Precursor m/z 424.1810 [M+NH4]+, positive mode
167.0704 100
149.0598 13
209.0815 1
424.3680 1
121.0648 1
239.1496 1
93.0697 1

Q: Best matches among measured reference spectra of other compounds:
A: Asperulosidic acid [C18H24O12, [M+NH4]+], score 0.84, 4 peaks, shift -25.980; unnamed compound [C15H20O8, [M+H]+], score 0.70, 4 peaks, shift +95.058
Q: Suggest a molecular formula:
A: C17H26O11
Q: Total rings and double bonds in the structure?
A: 5
Q: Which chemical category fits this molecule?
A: Prenol lipids / Terpene glycosides
Q: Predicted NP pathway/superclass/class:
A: Terpenoids / Monoterpenoids
Q: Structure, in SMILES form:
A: CC(=O)OC1(C)CC(O)C2(O)C=COC(OC3OC(CO)C(O)C(O)C3O)C12
Q: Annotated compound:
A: 8-O-Acetylharpagide
Q: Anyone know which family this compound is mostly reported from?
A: Lamiaceae
Q: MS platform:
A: Orbitrap ID-X
Q: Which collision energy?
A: NCE 20
